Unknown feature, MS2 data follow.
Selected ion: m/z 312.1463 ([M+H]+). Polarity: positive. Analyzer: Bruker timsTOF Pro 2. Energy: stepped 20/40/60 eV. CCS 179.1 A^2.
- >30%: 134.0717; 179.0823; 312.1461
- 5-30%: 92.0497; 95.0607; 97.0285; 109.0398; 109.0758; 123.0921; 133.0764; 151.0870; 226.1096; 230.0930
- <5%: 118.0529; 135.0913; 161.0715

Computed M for [M+H]+: 312.1463 - 1.0073 = 311.1390
28 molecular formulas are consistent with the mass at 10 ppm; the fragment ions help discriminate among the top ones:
C13H18FN5O3 -1.1 ppm, 89%
C16H17N5O2 +2.6 ppm, 100%
C14H22N3O3P -2.7 ppm, 89%
The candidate C16H17N5O2 wins on explained fragment intensity; error +2.6 ppm, RDBE 11.
Interpreting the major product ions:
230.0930 C12H12N3O2+, loss of C4H6N2
179.0823 C9H11N2O2+, loss of C7H7N3
151.0870 C8H11N2O+, loss of C8H7N3O
134.0717 C7H8N3+, loss of C9H10N2O2
133.0764 C8H9N2+, loss of C8H9N3O2
97.0285 C5H5O2+, loss of C11H13N5
95.0607 C5H7N2+, loss of C11H11N3O2
Fragment-to-structure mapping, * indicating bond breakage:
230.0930 *C1OCCC1C(=O)Nc1n[nH]c2ccccc12
179.0823 *C(=O)C1CCOC1c1cnn(C)c1
151.0870 *C1CCOC1c1cnn(C)c1
134.0717 *Nc1n[nH]c2ccccc12
Confirmed: Cn1cc(C2OCCC2C(=O)Nc2n[nH]c3ccccc23)cn1 (C16H17N5O2).
